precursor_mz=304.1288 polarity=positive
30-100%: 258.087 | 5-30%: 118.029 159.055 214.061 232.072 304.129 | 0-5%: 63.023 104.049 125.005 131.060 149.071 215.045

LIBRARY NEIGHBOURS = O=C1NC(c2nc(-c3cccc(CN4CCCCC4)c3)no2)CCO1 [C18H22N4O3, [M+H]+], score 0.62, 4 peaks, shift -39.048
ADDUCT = [M+H]+
FORMULA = C15H17N3O4
NEUTRAL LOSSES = C2H6O (ethanol) to 258.087
GROUPS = methoxy, pyridine, furan, pyrimidine
SMILES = n1c(OC)cc(C)c2c1oc1c(=O)n(CCOCC)cnc12
INSTRUMENT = Orbitrap ID-X, MSn scans merged into one pseudo-MS2
COLLISION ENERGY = merged NCE 20/30/40/60
